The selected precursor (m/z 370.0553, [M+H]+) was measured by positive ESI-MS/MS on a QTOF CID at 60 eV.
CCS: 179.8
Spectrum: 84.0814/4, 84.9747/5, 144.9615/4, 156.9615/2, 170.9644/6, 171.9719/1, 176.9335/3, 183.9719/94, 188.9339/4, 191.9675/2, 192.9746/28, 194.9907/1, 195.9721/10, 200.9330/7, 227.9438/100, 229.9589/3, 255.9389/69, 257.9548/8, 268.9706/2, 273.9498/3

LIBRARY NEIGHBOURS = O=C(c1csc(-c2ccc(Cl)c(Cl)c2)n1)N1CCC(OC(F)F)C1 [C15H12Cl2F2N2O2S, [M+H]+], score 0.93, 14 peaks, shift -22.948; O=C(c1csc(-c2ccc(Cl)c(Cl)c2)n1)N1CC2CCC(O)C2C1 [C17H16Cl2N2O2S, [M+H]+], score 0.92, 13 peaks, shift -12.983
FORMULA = C16H17Cl2N3OS
SMILES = c1cc(Cl)cc(Cl)c1-c1nc(C(=O)N2CCC(CNC)C2)cs1
NAME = ({1-[2-(2,4-dichlorophenyl)-1,3-thiazole-4-carbonyl]pyrrolidin-3-yl}methyl)(methyl)amine
